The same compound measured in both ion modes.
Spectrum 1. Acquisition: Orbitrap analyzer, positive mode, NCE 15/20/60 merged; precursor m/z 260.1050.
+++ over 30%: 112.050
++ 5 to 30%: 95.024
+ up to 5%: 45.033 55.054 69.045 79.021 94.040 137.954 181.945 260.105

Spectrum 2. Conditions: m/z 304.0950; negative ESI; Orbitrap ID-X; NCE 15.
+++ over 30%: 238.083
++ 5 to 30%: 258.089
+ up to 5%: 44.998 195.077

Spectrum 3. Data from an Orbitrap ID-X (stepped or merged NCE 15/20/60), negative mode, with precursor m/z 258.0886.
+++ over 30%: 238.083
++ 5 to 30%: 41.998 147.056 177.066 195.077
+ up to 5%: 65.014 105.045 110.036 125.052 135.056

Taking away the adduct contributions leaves 259.0977 from 260.1050 as [M+H]+; 259.0968 from 304.0950 as [M+HCOO]-; 259.0959 from 258.0886 as [M-H]-.
Which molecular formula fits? C10H14FN3O4. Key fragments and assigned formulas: from the [M+H]+ precursor, 112.050 C4H6N3O+; 95.024 C4H3N2O+; 69.045 C3H5N2+. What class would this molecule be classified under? Nucleosides, nucleotides, and analogues > Pyrimidine nucleosides > Pyrimidine 2-deoxyribonucleosides. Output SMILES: CC1(F)C(O)C(CO)OC1n1ccc(N)nc1=O.
